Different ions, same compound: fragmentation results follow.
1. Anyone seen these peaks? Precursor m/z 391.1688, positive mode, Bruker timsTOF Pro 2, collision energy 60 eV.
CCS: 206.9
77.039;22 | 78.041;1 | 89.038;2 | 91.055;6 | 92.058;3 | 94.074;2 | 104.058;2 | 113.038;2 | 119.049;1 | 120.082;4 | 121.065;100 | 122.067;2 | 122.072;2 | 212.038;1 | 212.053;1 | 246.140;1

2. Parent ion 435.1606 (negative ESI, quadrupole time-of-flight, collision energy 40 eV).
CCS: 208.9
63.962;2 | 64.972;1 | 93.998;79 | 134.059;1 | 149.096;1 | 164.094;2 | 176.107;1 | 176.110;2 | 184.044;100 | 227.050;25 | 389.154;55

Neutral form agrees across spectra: 390.1615 from 391.1688 as [M+H]+; 390.1624 from 435.1606 as [M+HCOO]-.
Deduce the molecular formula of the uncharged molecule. C20H26N2O4S
Peak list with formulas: from the [M+HCOO]- precursor, 389.154 C20H25N2O4S-; 184.044 C8H10NO2S-; 93.998 CH4NO2S-
Structure, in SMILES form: CCCOc1ccc(CNC(=O)c2cc(S(=O)(=O)NC)ccc2C)c(C)c1
